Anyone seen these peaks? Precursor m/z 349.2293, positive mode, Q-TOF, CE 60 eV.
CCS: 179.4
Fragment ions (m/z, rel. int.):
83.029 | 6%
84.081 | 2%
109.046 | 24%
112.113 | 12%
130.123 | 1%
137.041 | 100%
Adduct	[M+H]+
Formula	C20H29FN2O2
Smiles	c1c(C)ccc(C(=O)N2CCC(OCCN3CCCCC3)CC2)c1F
